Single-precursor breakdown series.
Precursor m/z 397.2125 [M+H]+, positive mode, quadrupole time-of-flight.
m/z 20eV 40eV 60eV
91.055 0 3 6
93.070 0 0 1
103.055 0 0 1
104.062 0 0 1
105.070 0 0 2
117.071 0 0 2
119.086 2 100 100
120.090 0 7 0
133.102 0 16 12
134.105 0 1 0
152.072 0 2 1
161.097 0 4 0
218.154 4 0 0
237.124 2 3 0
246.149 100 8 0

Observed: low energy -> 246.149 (C15H20NO2+) base peak; high energy -> 119.086 (C9H11+) base peak.
FORMULA	C23H28N2O4
NAME	N-{[(2,3-dihydro-1,4-benzodioxin-6-yl)carbamoyl]methyl}-3-(2,4-dimethylphenyl)-N-ethylpropanamide
SMILES	C1COc2ccc(NC(=O)CN(CC)C(=O)CCc3ccc(C)cc3C)cc2O1
